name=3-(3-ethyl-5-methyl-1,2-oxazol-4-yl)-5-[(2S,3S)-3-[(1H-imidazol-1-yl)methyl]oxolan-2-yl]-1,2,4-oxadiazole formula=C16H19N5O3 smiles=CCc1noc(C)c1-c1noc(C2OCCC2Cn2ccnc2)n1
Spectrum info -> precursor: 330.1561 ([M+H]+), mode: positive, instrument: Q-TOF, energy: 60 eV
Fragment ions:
M/Z, relative abundance, ion
150.0310, 30.8, C6H4N3O2+
136.0508, 53.0, C6H6N3O+
109.0404, 100.0, C5H5N2O+
107.0608, 13.7, C6H7N2+
107.0247, 32.0, C5H3N2O+
97.0405, 14.8, C4H5N2O+
95.0250, 16.1, C4H3N2O+
94.0403, 17.5, 
93.0456, 19.0, C5H5N2+
92.0505, 15.9, C6H6N+
83.0496, 32.8, C5H7O+
81.0457, 32.0, C4H5N2+
81.0092, 38.4, C3HN2O+
80.0505, 17.6, C5H6N+
69.9930, 19.3, 
67.0299, 23.5, C3H3N2+
